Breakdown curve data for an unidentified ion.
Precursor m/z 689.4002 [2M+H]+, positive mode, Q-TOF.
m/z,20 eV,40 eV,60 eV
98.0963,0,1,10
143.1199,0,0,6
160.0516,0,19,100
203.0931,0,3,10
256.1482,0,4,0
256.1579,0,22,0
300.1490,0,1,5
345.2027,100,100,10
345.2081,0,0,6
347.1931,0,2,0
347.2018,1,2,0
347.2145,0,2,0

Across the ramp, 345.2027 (C17H25N6O2+) is the base peak at the low end and 160.0516 (C8H6N3O+) at the high end.
Fragments	345.2027 C17H25N6O2+; 203.0931 C10H11N4O+; 160.0516 C8H6N3O+; 98.0963 C6H12N+
Formula	C17H24N6O2
Smiles	Cc1[nH]nc2ncc(C(=O)N3CCN(C(=O)N(C)C)CC3(C)C)cc12
